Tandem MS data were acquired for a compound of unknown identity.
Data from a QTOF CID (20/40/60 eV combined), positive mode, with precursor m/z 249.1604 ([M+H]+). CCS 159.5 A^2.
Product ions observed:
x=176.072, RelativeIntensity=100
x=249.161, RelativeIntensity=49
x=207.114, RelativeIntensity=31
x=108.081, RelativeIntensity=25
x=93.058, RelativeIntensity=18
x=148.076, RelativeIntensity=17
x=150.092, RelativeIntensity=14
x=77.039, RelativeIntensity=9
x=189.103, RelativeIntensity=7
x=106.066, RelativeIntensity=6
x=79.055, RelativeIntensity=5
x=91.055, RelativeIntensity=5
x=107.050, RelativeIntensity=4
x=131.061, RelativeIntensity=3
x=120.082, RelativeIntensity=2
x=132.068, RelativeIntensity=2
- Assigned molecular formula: C14H20N2O2
- Give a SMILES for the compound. CC(=O)Nc1cc(C(=O)N(C)C(C)C)ccc1C
